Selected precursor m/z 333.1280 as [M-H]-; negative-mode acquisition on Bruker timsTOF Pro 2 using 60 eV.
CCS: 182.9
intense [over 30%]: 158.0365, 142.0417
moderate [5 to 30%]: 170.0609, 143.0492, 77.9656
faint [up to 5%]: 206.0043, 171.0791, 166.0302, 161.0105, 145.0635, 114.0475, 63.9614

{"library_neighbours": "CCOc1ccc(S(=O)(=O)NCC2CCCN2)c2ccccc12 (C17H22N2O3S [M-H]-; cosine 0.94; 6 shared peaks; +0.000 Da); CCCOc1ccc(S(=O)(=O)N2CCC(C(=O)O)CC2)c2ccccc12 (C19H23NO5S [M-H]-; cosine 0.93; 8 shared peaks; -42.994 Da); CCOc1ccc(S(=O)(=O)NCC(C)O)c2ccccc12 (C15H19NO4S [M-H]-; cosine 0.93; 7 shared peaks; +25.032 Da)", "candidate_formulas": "C17H22N2O3S (+0.5 ppm), C25H18O (-1.5 ppm), C16H27ClO3S (-5.0 ppm), C19H20F2O3 (-8.3 ppm), C14H26N2O3S2 (-9.6 ppm); 61 CHNOPSFCl formulas within 10 ppm", "formula": "C17H22N2O3S", "fragments": "77.9656 NO2S-", "groups": "primary amine, sulfonamide, benzene ring", "smiles": "CCOc1ccc(S(=O)(=O)NCC(N)C2CC2)c2ccccc12"}
